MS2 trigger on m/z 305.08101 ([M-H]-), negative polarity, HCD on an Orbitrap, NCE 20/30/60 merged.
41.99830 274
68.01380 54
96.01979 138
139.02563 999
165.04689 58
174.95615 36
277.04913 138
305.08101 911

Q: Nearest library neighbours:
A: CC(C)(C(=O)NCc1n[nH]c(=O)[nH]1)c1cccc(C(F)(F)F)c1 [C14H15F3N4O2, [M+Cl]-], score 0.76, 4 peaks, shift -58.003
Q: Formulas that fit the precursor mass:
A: C14H15ClN4O2 (-0.2 ppm), C13H23O2PS2 (+1.9 ppm), C11H21ClF2O3S (+4.9 ppm); 33 CHNOPSFCl formulas within 5 ppm
Q: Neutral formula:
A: C14H15ClN4O2
Q: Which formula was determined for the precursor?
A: C14H14ClN4O2-
Q: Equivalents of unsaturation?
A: 9
Q: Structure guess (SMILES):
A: O=C(NCc1n[nH]c(=O)[nH]1)C1(c2cccc(Cl)c2)CCC1
